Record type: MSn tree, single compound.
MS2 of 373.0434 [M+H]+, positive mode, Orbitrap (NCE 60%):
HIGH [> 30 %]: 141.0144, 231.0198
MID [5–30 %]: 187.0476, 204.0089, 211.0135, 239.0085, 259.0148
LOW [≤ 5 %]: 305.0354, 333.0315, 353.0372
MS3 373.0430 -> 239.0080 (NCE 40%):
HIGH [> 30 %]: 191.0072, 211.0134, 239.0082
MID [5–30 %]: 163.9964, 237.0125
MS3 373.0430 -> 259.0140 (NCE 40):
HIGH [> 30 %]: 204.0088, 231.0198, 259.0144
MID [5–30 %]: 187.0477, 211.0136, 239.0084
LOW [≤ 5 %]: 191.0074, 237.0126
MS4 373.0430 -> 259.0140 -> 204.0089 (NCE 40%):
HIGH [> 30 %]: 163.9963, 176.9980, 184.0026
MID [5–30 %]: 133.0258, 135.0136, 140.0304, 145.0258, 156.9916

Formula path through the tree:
C16H10F5N2OS+ -(C6H5F3)-> C10H5F2N2OS+
C16H10F5N2OS+ -(C3H5F3O)-> C13H5F2N2S+
1. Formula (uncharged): C16H9F5N2OS
2. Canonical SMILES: Cc1cc(C(F)(F)F)nc2sc(C(=O)c3ccc(F)cc3F)c(N)c12
3. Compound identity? [3-amino-4-methyl-6-(trifluoromethyl)thieno[2,3-b]pyridin-2-yl](2,4-difluorophenyl)methanone
